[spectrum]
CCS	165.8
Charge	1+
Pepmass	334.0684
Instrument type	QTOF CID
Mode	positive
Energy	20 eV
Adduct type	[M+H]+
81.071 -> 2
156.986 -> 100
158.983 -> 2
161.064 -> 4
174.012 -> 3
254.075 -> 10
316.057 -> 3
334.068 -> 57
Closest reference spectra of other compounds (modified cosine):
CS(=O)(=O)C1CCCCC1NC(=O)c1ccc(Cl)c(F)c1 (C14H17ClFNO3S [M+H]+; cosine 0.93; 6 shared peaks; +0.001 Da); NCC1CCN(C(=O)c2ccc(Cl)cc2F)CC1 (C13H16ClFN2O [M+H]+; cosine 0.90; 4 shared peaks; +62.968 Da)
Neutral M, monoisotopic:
333.0602
Best-fit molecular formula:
C14H17ClFNO3S
Key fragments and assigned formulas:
254.075 C13H14ClFNO+; 161.064 C7H13O2S+; 156.986 C7H3ClFO+
Give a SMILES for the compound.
N(C(=O)c1ccc(F)cc1Cl)C1CCCCC1S(C)(=O)=O
Which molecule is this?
2-chloro-4-fluoro-N-[(1R,2R)-2-methanesulfonylcyclohexyl]benzamide
